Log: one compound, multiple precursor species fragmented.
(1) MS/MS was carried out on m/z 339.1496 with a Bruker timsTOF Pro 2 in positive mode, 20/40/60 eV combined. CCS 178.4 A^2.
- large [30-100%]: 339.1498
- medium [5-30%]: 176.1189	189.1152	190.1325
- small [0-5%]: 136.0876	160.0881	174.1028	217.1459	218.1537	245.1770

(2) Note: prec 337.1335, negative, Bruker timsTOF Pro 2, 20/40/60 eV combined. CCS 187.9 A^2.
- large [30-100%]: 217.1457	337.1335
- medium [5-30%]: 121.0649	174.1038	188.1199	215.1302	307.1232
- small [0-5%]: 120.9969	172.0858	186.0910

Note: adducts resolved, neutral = 338.1423 from 339.1496 as [M+H]+; 338.1408 from 337.1335 as [M-H]-.
Formula: C15H22N4O3S
Fragments: from the [M+H]+ precursor, 190.1325 C11H16N3+, 176.1189 C10H14N3+, 174.1028 C10H12N3+, 160.0881 C9H10N3+, 136.0876 C7H10N3+
Smiles: O=S(=O)(C1COC1)N1CC(c2nc(C3CC3)n[nH]2)C(C2CC2)C1
